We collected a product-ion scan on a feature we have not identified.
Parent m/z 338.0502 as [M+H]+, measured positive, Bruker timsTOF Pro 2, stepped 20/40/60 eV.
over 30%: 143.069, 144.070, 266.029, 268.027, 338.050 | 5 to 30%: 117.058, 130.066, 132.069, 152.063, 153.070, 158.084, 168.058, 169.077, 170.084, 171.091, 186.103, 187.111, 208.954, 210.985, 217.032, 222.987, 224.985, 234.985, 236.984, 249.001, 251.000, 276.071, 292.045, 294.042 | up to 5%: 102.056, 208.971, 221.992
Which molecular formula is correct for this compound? C14H16BrN3O2. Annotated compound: 5-bromo-2-[4-(2-hydroxypropanoyl)piperazin-1-yl]benzonitrile. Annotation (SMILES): CC(O)C(=O)N1CCN(c2ccc(Br)cc2C#N)CC1.
